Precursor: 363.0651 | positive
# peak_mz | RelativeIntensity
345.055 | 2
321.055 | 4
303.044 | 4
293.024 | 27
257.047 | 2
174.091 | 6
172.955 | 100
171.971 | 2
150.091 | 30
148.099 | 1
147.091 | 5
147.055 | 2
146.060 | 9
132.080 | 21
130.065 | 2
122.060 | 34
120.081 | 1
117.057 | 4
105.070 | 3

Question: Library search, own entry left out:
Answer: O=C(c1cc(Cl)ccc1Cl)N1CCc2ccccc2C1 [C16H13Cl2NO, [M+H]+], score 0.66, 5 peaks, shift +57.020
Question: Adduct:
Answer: [M+H]+
Question: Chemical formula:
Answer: C18H16Cl2N2O2
Question: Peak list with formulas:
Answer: 293.024 C14H11Cl2N2O+; 172.955 C7H3Cl2O+; 132.080 C9H10N+
Question: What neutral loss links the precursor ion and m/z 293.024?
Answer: C4H6O
Question: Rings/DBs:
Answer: 11
Question: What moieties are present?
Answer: amide; benzene ring; aryl chloride
Question: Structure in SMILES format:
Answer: CC(=O)N1CCCc2ccc(NC(=O)c3ccc(Cl)cc3Cl)cc21
Question: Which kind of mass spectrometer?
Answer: Orbitrap ID-X
Question: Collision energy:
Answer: 60% (normalized)
